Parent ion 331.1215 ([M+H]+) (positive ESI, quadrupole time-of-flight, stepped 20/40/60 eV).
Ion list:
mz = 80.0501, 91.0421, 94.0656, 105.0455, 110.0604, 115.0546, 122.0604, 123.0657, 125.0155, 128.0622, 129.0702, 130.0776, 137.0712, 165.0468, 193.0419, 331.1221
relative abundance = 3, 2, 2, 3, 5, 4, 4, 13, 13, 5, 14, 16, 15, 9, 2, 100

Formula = C18H19ClN2O2
Smiles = COc1cc(CNC(=O)C2(Cc3ccccc3Cl)CC2)ccn1
Name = 1-[(2-chlorophenyl)methyl]-N-[(2-methoxypyridin-4-yl)methyl]cyclopropane-1-carboxamide
